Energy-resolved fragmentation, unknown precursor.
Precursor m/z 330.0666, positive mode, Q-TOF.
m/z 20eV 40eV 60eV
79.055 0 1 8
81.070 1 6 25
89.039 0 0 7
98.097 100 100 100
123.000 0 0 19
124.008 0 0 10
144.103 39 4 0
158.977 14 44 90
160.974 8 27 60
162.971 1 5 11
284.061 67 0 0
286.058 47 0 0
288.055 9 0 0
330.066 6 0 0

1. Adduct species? [M+H]+
2. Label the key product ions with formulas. 284.061 C14H16Cl2NO+, 158.977 C7H5Cl2+, 144.103 C7H14NO2+, 124.008 C7H5Cl+, 123.000 C7H4Cl+, 98.097 C6H12N+, 81.070 C6H9+
3. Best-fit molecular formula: C15H17Cl2NO3
4. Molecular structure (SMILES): O=C(Cc1c(Cl)cccc1Cl)NC1(C(=O)O)CCCCC1
